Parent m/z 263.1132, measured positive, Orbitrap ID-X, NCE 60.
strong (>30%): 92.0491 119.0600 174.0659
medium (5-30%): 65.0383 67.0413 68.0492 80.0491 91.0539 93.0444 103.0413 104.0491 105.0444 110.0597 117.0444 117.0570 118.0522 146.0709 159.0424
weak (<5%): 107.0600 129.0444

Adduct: [M+H]+
Neutral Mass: 262.1066
Formula: C12H14N4O3
Precursor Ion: C12H15N4O3+
Smiles: CC(NC(=O)c1cnn(C)c1-n1cccc1)C(=O)O
Name: (2R)-2-{[1-methyl-5-(1H-pyrrol-1-yl)-1H-pyrazol-4-yl]formamido}propanoic acid
